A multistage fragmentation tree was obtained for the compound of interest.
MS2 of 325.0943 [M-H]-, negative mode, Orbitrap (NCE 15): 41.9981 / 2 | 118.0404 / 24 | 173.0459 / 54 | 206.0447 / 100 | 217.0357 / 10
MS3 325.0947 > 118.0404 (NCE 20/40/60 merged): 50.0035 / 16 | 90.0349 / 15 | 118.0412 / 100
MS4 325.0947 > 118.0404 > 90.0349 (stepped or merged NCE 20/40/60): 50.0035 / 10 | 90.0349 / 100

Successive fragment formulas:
C16H13N4O4- -(C10H9NO4)-> C6H4N3- -(N2)-> C6H4N-
Chemical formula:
C16H14N4O4
Canonical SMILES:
O=C(NC(C(=O)O)n1nnc2ccccc21)OCc1ccccc1
